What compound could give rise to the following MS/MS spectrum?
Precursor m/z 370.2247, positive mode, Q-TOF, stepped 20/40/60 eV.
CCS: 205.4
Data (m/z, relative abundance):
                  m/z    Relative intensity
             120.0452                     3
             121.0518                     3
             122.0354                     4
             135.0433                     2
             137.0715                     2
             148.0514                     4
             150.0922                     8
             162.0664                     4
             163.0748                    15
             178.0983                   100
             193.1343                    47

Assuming [M+H]+, subtracting the adduct gives 370.2247 - 1.0073 = 369.2174 Da for the neutral.
Of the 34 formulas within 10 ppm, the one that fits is C20H27N5O2 (+2.6 ppm, RDBE 10).
Fragment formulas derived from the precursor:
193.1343 C11H17N2O+, loss of C9H11N3O
178.0983 C9H12N3O+, loss of C11H16N2O
162.0664 C8H8N3O+, loss of C12H20N2O
150.0922 C9H12NO+, loss of C11H16N4O
148.0514 C7H6N3O+, loss of C13H22N2O
Pieces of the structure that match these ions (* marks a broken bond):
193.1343 *N1CCN(c2ccccc2OC)CC1
178.0983 *C(=O)Nc1cnc(C(C)(C)C)nc1
Our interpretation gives N-(2-tert-butylpyrimidin-5-yl)-4-(2-methoxyphenyl)piperazine-1-carboxamide (C20H27N5O2): c1(NC(=O)N2CCN(c3ccccc3OC)CC2)cnc(C(C)(C)C)nc1
